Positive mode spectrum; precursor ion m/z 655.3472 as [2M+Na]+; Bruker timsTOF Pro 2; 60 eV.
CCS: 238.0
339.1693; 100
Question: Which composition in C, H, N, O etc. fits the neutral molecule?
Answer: C18H24N2O3
